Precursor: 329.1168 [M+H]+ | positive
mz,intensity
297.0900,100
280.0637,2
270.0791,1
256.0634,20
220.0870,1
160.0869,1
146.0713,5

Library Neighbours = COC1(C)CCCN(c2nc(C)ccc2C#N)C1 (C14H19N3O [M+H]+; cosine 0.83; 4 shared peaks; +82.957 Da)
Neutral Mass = 328.1091
Candidate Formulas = C17H17ClN4O (+1.3 ppm), C13H18FN4O3P (-1.6 ppm), C9H21ClN6O3S (+3.3 ppm); 35 CHNOPSFCl formulas within 5 ppm
Formula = C17H17ClN4O
Smiles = COC(C)(CNc1ncnc2cnccc12)c1cccc(Cl)c1
Instrument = Orbitrap ID-X
Collision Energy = NCE 30
